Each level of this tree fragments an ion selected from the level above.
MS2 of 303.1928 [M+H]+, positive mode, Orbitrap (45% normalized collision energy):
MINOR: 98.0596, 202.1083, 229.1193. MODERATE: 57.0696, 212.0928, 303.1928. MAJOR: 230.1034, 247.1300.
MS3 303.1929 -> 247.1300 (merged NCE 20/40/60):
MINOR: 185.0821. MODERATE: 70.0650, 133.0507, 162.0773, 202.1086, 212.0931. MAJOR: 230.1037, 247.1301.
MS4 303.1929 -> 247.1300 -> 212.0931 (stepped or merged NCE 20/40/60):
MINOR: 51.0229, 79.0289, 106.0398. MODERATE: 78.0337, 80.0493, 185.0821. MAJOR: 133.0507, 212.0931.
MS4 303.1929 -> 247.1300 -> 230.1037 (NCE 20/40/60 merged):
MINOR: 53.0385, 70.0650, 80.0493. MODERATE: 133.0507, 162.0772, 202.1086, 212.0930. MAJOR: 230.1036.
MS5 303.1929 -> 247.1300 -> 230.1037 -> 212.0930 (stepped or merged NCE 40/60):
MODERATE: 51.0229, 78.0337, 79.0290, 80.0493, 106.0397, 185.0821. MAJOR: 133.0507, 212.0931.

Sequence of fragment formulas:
C15H23N6O+ -(C4H8)-> C11H15N6O+ -(H5NO)-> C11H10N5+
C15H23N6O+ -(C4H8)-> C11H15N6O+ -(H3N)-> C11H12N5O+ -(H2O)-> C11H10N5+
What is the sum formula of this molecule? C15H22N6O. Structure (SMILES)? Cn1ncc2c(N3CCC(C(=O)NC(C)(C)C)C3)ncnc21.
